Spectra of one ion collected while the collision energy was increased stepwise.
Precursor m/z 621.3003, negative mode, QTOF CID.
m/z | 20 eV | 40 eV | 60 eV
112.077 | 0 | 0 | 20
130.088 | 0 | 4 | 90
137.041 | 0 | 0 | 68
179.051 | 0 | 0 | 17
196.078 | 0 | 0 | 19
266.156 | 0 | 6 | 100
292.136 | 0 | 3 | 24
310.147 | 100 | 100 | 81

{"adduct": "[2M-H]-", "fragments": "266.156 C15H21FNO2-; 196.078 C10H11FNO2-; 179.051 C10H8FO2-; 137.041 C8H6FO-; 130.088 C6H12NO2-; 112.077 C6H10NO-", "formula": "C16H22FNO4", "smiles": "c1(F)cc(CCC(=O)NC(C)(C)CCC(=O)O)ccc1OC"}
